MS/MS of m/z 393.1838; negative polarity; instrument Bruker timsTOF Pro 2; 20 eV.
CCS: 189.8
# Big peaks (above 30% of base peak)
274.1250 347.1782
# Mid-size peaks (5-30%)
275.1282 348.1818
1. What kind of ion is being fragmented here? [M+HCOO]-
2. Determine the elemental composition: C19H25FN2O3
3. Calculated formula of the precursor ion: C20H26FN2O5-
4. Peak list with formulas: 347.1782 C19H24FN2O3-, 274.1250 C16H17FNO2-
5. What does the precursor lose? CH2O2 (formic acid from the adduct) to 347.1782
6. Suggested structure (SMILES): CNC(=O)CC1(O)CCCN(C(=O)C2(c3cccc(F)c3)CCC2)C1
